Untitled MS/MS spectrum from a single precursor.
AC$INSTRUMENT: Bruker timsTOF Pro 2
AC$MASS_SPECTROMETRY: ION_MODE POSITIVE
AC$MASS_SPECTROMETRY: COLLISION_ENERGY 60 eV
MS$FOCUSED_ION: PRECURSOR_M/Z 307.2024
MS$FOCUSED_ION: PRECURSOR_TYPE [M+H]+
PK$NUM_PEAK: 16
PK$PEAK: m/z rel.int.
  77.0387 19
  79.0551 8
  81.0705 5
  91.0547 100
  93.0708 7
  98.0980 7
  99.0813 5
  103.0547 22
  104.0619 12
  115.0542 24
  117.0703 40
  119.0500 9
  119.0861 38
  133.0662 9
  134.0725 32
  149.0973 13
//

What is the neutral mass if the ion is [M+H]+? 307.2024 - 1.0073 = 306.1951 Da.
14 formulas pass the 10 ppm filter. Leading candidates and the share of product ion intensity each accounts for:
C17H26N2O3 +2.6 ppm, 100%
C15H23FN6 -5.6 ppm, 90%
C10H23FN8O2 +7.6 ppm, 24%
Result: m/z 149.0973 explained (C10H13O+, C17H26N2O3); not explained (C15H23FN6).
The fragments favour C17H26N2O3 (+2.6 ppm; RDBE 6).
Interpretation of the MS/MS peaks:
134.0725 C9H10O+, loss of C8H17N2O2
119.0861 C9H11+, loss of C8H16N2O3
117.0703 C9H9+, loss of C8H18N2O3
115.0542 C9H7+, loss of C8H20N2O3
103.0547 C8H7+, loss of C9H20N2O3
91.0547 C7H7+, loss of C10H20N2O3; benzyl/tropylium
77.0387 C6H5+, loss of C11H22N2O3; phenyl
These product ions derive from c1c(C)ccc(OC)c1C(C)NC(=O)N1CCCC1(C)CO, molecular formula C17H26N2O3.
